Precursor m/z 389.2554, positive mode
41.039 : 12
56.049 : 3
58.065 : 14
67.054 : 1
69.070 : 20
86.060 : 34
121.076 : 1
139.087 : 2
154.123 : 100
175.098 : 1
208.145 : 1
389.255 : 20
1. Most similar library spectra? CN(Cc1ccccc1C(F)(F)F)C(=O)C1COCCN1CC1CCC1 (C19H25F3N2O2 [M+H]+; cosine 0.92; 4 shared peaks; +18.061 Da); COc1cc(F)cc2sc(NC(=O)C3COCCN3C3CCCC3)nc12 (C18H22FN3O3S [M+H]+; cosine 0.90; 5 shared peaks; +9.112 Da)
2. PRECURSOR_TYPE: [M+H]+
3. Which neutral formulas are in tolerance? C12H34FN8O3P (+1.5 ppm), C21H32N4O3 (+1.8 ppm), C11H33FN10O2S (-3.0 ppm); 18 CHNOPSFCl formulas within 5 ppm
4. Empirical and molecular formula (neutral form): C21H32N4O3
5. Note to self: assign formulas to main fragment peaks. 154.123 C9H16NO+; 86.060 C4H8NO+; 69.070 C5H9+; 58.065 C3H8N+; 41.039 C3H5+
6. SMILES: CN(C)c1ncccc1OC1CCN(C(=O)C2COCCN2CC2CCC2)C1
7. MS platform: Orbitrap ID-X, MSn scans merged into one pseudo-MS2
8. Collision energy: NCE 20/30/40/60 merged
